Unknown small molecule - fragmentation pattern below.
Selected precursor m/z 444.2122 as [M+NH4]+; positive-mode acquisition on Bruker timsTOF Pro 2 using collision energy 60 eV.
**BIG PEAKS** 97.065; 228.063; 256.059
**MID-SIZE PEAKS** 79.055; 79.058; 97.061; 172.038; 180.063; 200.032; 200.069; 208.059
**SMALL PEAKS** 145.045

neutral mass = 426.1766
precursor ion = C21H29F3N3O4+
fragments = 256.059 C12H9F3NO2+; 228.063 C11H9F3NO+; 97.065 C6H9O+
formula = C21H25F3N2O4
rdbe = 9
smiles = CC1CN(C(=O)c2cc(N3CCCC3=O)cc(C(F)(F)F)c2)CC2(CCCOC2)O1
